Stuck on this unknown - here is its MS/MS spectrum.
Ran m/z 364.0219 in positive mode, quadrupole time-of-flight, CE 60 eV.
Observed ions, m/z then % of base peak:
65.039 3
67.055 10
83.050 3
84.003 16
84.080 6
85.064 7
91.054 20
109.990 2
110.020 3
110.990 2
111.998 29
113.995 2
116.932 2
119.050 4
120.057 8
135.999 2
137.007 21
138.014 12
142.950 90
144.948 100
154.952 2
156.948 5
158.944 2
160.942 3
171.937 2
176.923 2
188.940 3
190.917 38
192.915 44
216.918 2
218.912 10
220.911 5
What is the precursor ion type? [M+H]+. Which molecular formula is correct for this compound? C13H18BrNO4S. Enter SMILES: CCOc1ccc(Br)cc1S(=O)(=O)NCC1CCCO1.
